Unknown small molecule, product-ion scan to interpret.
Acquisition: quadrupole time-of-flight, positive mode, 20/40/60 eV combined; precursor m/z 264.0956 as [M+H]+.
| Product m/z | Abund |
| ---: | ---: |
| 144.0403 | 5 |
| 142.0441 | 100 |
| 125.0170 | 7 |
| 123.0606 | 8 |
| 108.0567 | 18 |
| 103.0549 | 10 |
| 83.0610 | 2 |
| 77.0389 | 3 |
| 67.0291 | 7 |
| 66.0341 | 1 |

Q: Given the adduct [M+H]+, what is the neutral mass? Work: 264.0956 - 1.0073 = 263.0883 Da.
Searched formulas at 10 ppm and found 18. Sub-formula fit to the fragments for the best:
C11H16F2NO2P -1.3 ppm, 91%
C13H14FN3S -3.5 ppm, 100%
C7H13F4N3O3 -3.7 ppm, 89%
C10H15F2N3OS -7.9 ppm, 100%
C9H18N3O2PS +9.8 ppm, 92%
Tie-break: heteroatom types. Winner C13H14FN3S (-3.5 ppm, RDBE 8); runner-up C10H15F2N3OS needs more element kinds.
Main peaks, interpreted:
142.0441 C5H8N3S+, loss of C8H7F
125.0170 C5H5N2S+, loss of C8H10FN
123.0606 C8H8F+, loss of C5H7N3S
108.0567 C5H6N3+, loss of C8H9FS
103.0549 C8H7+, loss of C5H8FN3S
Structural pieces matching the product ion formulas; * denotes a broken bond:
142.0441 *Sc1nc(C)cc(N)n1
125.0170 *Sc1nc(*)cc(C)n1
123.0606 *C(C)c1ccc(F)cc1
108.0567 *c1nc(C)cc(N)n1
Annotated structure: 2-{[1-(4-fluorophenyl)ethyl]sulfanyl}-6-methylpyrimidin-4-amine (C13H14FN3S), Cc1cc(N)nc(SC(C)c2ccc(F)cc2)n1
